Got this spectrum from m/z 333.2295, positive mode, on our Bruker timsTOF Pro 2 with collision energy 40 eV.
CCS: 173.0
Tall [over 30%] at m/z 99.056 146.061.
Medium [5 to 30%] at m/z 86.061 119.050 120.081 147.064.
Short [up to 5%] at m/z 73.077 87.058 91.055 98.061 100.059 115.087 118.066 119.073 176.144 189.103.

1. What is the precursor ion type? [M+H]+
2. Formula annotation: C18H28N4O2
3. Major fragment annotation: 146.061 C9H8NO+, 120.081 C8H10N+, 119.073 C8H9N+, 119.050 C8H7O+, 99.056 C4H7N2O+, 98.061 C5H8NO+, 91.055 C7H7+, 86.061 C4H8NO+
4. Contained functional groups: lactam, tertiary amine, urea, benzene ring
5. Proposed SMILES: CCN(CC)Cc1ccc(CNC(=O)N2CCNC(=O)CC2)cc1
6. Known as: N-({4-[(diethylamino)methyl]phenyl}methyl)-5-oxo-1,4-diazepane-1-carboxamide
